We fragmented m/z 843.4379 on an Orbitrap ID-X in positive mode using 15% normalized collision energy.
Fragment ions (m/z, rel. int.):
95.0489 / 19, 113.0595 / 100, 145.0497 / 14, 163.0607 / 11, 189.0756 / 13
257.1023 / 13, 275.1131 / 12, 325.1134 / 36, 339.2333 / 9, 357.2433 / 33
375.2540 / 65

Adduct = [M+H]+
Formula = C42H66O17
Fragments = 375.2540 C23H35O4+, 357.2433 C23H33O3+, 325.1134 C12H21O10+, 257.1023 C12H17O6+, 189.0756 C8H13O5+, 145.0497 C6H9O4+, 113.0595 C6H9O2+, 95.0489 C6H7O+
Np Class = Terpenoids; Steroids; Cardenolides
Groups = lactone, alcohol, methoxy, glycoside, steroid-type tetracycle
Smiles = COC1CC(OC2CCC3(C)C(CCC4C3CCC3(C)C(C5=CC(=O)OC5)CCC43O)C2)OC(C)C1OC1OC(COC2OC(CO)C(O)C(O)C2O)C(O)C(O)C1O
Name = Echujin
